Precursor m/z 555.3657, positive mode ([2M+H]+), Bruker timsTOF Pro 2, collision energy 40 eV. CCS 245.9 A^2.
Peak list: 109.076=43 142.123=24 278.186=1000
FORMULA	C15H23N3O2
GROUPS	amide, morpholine, pyrazole
SMILES	Cc1n[nH]c(C)c1CC(=O)N1CCOCC1C1CCC1
NAME	1-(3-cyclobutylmorpholin-4-yl)-2-(3,5-dimethyl-1H-pyrazol-4-yl)ethan-1-one
